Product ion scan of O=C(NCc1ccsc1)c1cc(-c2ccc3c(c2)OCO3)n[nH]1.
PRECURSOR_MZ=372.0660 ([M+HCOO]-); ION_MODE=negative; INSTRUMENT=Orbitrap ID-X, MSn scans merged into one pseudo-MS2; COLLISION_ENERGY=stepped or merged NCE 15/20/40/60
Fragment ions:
| m/z | rel. int. |
|---|---|
| 40.019 | 12 |
| 118.030 | 25 |
| 146.025 | 2 |
| 157.040 | 8 |
| 158.048 | 4 |
| 159.056 | 11 |
| 187.051 | 22 |
| 298.066 | 4 |
| 326.060 | 100 |
